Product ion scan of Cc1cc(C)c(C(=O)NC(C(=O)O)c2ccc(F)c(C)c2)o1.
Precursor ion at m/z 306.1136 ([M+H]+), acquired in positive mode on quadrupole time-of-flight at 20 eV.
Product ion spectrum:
mz 263.1081 intensity 3
mz 260.1088 intensity 9 [C15H15FNO2+]
mz 167.0506 intensity 33 [C9H8FO2+]
mz 153.0553 intensity 3
mz 140.0708 intensity 19 [C7H10NO2+]
mz 139.0564 intensity 3 [C8H8FO+]
mz 138.0710 intensity 8 [C8H9FN+]
mz 123.0447 intensity 100
